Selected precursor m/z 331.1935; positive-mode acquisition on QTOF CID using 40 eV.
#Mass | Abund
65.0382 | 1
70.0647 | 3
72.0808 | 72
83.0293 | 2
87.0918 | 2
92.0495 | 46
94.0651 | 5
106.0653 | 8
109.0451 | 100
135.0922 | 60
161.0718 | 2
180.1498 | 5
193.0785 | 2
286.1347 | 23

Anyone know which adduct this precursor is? [M+H]+. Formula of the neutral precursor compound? C18H23FN4O. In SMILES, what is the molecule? CN(C)CCN(Cc1cccnc1)C(=O)NCc1ccccc1F.
